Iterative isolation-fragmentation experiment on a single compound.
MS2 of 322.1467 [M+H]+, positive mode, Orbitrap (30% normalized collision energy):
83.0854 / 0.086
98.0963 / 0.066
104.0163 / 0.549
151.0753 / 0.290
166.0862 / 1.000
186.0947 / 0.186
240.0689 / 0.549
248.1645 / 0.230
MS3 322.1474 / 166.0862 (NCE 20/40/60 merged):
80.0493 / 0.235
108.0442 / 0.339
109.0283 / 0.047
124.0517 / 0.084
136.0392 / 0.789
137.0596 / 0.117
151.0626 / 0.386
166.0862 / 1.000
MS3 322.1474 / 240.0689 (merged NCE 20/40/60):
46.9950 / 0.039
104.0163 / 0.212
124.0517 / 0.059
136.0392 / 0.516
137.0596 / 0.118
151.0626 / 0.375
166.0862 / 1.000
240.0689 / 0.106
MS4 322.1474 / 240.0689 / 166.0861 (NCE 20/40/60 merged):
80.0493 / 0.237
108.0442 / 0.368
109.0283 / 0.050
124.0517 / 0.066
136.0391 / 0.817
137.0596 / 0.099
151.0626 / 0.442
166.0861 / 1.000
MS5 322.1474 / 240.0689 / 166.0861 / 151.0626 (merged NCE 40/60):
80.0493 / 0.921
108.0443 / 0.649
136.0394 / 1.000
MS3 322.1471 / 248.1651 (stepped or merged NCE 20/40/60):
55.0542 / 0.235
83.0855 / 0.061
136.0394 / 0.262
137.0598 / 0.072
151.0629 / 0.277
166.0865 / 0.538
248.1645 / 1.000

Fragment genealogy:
C17H24NO3S+, minus C8H12OS gives C9H12NO2+
C17H24NO3S+, minus C6H10 gives C11H14NO3S+, minus C2H2OS gives C9H12NO2+, minus CH3 gives C8H9NO2+
C17H24NO3S+, minus C2H2OS gives C15H22NO2+
Question: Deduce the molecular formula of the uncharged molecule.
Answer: C17H23NO3S
Question: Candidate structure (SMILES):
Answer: COc1ccc(OC)c(C2SCC(=O)N2C2CCCCC2)c1
